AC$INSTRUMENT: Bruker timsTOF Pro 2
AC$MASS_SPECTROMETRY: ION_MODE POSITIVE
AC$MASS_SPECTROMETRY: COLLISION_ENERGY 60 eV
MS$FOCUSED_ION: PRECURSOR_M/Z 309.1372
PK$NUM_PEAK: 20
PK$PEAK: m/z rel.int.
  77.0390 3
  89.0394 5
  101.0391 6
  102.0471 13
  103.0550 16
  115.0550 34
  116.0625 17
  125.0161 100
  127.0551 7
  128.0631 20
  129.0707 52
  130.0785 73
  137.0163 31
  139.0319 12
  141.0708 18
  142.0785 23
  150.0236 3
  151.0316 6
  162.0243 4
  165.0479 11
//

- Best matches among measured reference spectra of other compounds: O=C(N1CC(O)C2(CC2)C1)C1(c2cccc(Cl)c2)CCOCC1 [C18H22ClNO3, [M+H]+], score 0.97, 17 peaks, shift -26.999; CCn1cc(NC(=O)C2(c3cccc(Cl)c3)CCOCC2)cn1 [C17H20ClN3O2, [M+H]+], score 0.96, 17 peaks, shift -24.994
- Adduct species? [M+H]+
- What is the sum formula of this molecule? C16H21ClN2O2
- What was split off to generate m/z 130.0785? C6H12ClN2O2
- What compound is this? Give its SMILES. C1CN(C(=O)C2(c3cccc(Cl)c3)CCOCC2)CC1N
